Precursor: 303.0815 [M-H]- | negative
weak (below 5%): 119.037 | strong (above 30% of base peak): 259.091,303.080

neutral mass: 304.0882
candidate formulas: C15H16N2O3S (+2.0 ppm), C8H13FN8O2S (+7.1 ppm), C12H20N2O3S2 (-9.1 ppm), C8H17FN2O9 (-10.0 ppm); 60 CHNOPSFCl formulas within 10 ppm
formula: C15H16N2O3S
precursor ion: C15H15N2O3S-
fragments: 259.091 C14H15N2OS-
neutral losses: CO2 (carbon dioxide) to 259.091
rdbe: 9
smiles: CC(CC)(NC(=O)c1ccc(C(=O)O)cc1)c1nccs1
name: 4-{[2-(1,3-thiazol-2-yl)butan-2-yl]carbamoyl}benzoic acid
instrument: Bruker timsTOF Pro 2
collision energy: 20 eV
ccs: 193.8
